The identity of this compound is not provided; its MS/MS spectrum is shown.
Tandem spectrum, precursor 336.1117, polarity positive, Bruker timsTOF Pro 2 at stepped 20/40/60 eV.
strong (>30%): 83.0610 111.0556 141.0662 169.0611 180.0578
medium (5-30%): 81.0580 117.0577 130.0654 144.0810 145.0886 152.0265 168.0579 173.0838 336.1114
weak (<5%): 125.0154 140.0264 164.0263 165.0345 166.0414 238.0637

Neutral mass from [M+H]+: 336.1117 - 1.0073 = 335.1044 Da.
Mass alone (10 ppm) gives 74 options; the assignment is C16H18ClN3O3, error +2.3 ppm, RDBE 9.
Fragment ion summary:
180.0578 C10H11ClN+, loss of C6H8N2O3
169.0611 C7H9N2O3+, loss of C9H10ClN
141.0662 C6H9N2O2+, loss of C10H10ClNO
111.0556 C5H7N2O+, loss of C11H12ClNO2
83.0610 C4H7N2+, loss of C12H12ClNO3
Fragment-to-structure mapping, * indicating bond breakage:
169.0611 *C(=O)COCc1nc(CC)no1
141.0662 *COCc1nc(CC)no1
111.0556 *Cc1nc(CC)no1
Name: 1-(8-chloro-1,2,3,4-tetrahydroquinolin-1-yl)-2-[(3-ethyl-1,2,4-oxadiazol-5-yl)methoxy]ethan-1-one; Formula: C16H18ClN3O3; SMILES: CCc1noc(COCC(=O)N2CCCc3cccc(Cl)c32)n1
